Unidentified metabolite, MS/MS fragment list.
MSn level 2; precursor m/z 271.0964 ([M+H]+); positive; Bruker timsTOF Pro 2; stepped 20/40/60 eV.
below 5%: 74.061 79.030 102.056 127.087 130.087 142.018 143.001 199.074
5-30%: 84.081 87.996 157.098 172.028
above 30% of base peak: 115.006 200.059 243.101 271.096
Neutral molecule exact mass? 270.0884
Formula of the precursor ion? C11H16ClN4O2+
Exercise: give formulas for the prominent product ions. 243.101 C10H16ClN4O+; 200.059 C8H11ClN3O+; 115.006 C4H4ClN2+
Can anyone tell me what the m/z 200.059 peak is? C8H11ClN3O+
Losses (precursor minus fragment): CO (carbon monoxide) to 243.101
Top-ranked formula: C11H15ClN4O2
Q: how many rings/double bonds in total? 6
Substructures: amide, lactam, pyrazole, aryl chloride
Proposed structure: CC1C(=O)NCCCN1C(=O)Cn1cc(Cl)cn1
